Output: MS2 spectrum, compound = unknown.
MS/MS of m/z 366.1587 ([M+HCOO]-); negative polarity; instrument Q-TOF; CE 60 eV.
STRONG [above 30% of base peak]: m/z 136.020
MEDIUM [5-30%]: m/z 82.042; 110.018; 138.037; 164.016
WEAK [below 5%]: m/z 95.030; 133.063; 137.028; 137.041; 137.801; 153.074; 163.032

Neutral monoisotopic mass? 321.1601. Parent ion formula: C16H21FN5O4-. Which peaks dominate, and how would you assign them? 164.016 C8H3FNO2-, 138.037 C7H5FNO-, 137.041 C8H6FO-, 136.020 C7H3FNO-, 82.042 C3H4N3-. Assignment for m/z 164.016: C8H3FNO2-. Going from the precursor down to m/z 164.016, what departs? C8H18N4O2. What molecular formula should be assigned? C15H20FN5O2. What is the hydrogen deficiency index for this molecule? 8. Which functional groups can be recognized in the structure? urea, benzene ring, aryl fluoride. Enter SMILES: CC(C)Oc1ccc(CNC(=O)NCc2ncnn2C)cc1F. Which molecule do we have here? 1-{[3-fluoro-4-(propan-2-yloxy)phenyl]methyl}-3-[(1-methyl-1H-1,2,4-triazol-5-yl)methyl]urea.
